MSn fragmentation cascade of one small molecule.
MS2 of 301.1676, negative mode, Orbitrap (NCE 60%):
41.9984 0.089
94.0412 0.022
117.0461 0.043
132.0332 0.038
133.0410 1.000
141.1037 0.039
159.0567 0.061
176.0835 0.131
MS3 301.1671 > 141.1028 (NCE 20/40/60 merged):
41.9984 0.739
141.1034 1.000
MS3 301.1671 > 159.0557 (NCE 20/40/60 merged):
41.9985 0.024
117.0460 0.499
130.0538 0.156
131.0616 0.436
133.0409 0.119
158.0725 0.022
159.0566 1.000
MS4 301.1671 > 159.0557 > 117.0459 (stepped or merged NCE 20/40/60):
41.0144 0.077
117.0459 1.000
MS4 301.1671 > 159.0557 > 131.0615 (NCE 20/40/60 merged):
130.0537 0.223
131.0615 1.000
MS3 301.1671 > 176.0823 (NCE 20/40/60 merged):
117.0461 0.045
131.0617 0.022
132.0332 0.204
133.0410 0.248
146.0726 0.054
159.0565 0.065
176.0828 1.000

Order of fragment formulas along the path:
C16H21N4O2- -(C9H8N2O)-> C7H13N2O-
C16H21N4O2- -(C7H14N2O)-> C9H7N2O- -(C2H2O)-> C7H5N2-
C16H21N4O2- -(C7H14N2O)-> C9H7N2O- -(CO)-> C8H7N2-
C16H21N4O2- -(C7H11NO)-> C9H10N3O-
{"adduct": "[M-H]-", "formula": "C16H22N4O2", "smiles": "O=C(CCC1CCNC1)NCCn1c(=O)[nH]c2ccccc21"}
